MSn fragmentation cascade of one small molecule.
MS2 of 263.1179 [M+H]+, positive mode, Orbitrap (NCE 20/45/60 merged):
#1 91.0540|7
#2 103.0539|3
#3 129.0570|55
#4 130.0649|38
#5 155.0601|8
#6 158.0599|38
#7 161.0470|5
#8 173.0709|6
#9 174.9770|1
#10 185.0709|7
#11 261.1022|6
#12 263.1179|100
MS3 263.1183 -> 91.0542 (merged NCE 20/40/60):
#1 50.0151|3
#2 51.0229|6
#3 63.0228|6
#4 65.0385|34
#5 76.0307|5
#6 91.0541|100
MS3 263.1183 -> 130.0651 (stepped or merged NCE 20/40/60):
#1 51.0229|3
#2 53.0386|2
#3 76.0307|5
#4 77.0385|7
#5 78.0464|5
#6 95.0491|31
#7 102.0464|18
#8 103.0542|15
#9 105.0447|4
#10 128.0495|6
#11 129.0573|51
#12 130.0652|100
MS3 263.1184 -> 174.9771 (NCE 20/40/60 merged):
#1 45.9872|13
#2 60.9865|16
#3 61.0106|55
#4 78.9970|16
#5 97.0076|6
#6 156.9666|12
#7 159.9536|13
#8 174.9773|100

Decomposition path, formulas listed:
C17H15N2O+ -(C10H8N2O)-> C7H7+
C17H15N2O+ -(C8H7NO)-> C9H8N+
Formula	C17H14N2O
Name	N-benzylquinoline-6-carboxamide
Smiles	O=C(NCc1ccccc1)c1ccc2ncccc2c1
